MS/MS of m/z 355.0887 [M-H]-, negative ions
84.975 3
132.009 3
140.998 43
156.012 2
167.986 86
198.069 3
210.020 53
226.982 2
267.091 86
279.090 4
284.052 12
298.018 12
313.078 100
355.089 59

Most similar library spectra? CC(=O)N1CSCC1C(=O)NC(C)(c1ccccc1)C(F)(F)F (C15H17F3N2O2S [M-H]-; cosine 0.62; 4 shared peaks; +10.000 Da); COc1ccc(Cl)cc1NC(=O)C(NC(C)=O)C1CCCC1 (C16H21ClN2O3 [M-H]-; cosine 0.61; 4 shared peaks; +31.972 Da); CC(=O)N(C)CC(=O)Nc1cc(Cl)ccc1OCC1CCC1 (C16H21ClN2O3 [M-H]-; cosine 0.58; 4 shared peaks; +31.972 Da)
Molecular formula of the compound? C16H21ClN2O3S
Annotation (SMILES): c1(NC(=O)C2CSCN2C(C)=O)ccc(OCC(C)C)c(Cl)c1
Which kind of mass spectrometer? Bruker timsTOF Pro 2
CE: 20/40/60 eV combined
Collision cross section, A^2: 201.0
